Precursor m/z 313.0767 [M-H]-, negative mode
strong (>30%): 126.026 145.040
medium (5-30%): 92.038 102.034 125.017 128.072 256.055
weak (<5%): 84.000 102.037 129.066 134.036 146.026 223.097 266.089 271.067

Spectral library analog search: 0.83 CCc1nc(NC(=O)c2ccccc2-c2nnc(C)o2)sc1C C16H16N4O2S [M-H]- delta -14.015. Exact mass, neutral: 314.0837. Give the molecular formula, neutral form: C15H14N4O2S. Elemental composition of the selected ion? C15H13N4O2S-. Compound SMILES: Cc1nnc(-c2ccccc2C(=O)Nc2nc(C)c(C)s2)o1. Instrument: Bruker timsTOF Pro 2. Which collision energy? 40 eV. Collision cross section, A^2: 244.7.
